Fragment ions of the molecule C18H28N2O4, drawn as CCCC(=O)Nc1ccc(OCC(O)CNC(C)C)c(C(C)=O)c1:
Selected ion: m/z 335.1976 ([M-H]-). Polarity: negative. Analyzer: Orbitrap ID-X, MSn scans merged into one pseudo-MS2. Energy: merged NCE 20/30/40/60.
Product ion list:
BIG PEAKS [> 30 %]: 176.035 [C9H6NO3-], 219.090 [C12H13NO3-] | MID-SIZE PEAKS [5–30 %]: 335.196 [C18H27N2O4-], 134.025, 106.030, 78.035, 175.076 [C11H11O2-], 133.066 [C9H9O-] | SMALL PEAKS [≤ 5 %]: 59.014 [C2H3O2-], 149.048 [C8H7NO2-]
